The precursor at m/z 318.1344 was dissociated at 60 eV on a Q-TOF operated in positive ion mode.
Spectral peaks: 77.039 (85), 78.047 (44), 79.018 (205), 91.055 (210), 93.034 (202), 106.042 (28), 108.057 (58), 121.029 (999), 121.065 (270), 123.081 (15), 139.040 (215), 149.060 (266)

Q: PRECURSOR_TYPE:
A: [M+H]+
Q: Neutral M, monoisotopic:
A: 317.1263
Q: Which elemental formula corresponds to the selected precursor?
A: C17H20NO5+
Q: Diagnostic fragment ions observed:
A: 77.039 = phenyl
Q: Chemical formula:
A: C17H19NO5
Q: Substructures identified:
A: carboxylic acid; amide; methoxy; benzene ring; furan
Q: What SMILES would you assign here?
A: COc1ccc(C(=O)N(C)Cc2cc(C(=O)O)c(C)o2)c(C)c1
